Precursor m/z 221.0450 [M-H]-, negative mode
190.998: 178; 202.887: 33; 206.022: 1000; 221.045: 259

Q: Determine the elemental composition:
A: C11H10O5
Q: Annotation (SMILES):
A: COc1cc2ccc(=O)oc2c(OC)c1O
Q: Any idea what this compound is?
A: Isofraxidin
Q: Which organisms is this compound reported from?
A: Eleutherococcus senticosus, Artemisia minor, Artemisia annua and 25 more
Q: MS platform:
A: Orbitrap ID-X
Q: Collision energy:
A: 20% (normalized)
